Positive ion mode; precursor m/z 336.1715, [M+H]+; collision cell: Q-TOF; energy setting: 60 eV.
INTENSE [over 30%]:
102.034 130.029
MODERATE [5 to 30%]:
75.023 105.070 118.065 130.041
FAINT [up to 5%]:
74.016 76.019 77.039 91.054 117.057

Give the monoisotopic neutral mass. 335.1634
Exercise: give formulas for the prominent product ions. 130.029 C8H4NO+; 118.065 C8H8N+; 102.034 C7H4N+
m/z 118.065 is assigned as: C8H8N+
Identify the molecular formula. C20H21N3O2
Compute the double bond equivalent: 12
Tentative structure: N#Cc1ccc(C(=O)NCc2ccccc2CN2CCC(O)C2)cc1
